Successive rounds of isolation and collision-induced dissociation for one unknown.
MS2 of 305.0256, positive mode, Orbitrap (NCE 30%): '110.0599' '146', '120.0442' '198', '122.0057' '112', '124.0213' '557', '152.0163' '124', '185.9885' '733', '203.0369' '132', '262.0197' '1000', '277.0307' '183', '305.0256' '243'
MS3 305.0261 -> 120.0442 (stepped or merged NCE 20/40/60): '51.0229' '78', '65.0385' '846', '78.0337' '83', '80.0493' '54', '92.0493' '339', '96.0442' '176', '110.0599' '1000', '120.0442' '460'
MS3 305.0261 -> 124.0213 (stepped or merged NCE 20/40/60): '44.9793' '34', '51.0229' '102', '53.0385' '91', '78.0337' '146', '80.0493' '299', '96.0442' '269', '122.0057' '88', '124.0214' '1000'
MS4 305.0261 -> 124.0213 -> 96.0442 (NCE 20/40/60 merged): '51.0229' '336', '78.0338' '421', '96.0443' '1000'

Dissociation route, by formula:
C13H10ClN4OS+ -(C7H4ClN3O)-> C6H6NS+
1. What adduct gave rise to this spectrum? [M+H]+
2. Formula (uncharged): C13H9ClN4OS
3. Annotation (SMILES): O=c1nc(SCc2ccccn2)nc2ccc(Cl)cn12
